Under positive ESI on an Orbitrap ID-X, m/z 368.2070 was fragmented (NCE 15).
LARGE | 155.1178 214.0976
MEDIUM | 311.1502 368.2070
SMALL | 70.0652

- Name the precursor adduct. [M+H]+
- Monoisotopic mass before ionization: 367.2008
- Write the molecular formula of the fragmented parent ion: C20H26N5O2+
- Key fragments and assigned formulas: 311.1502 C17H19N4O2+; 214.0976 C12H12N3O+; 155.1178 C8H15N2O+
- m/z 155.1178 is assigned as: C8H15N2O+
- Neutral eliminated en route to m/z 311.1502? C3H7N
- Characteristic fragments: 70.0652 = pyrrolinium (proline/pyrrolidine immonium)
- Top-ranked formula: C20H25N5O2
- How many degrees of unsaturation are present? 11
- Substructure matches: amide; urea; benzene ring; pyrrolidine; pyrazole
- Elucidated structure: Cc1ccc(-n2nc(NC(=O)N3CCCC3C(=O)NC3CC3)cc2C)cc1
